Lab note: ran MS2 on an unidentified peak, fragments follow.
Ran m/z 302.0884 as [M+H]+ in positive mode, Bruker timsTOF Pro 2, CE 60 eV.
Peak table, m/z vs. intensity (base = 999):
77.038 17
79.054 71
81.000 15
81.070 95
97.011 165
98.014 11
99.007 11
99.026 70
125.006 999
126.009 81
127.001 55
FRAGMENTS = 125.006 C6H5OS+, 99.026 C5H7S+, 97.011 C5H5S+, 81.070 C6H9+, 79.054 C6H7+
FORMULA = C13H19NO3S2
SMILES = Cc1ccc(C(=O)NC2CCCC(S(C)(=O)=O)C2)s1
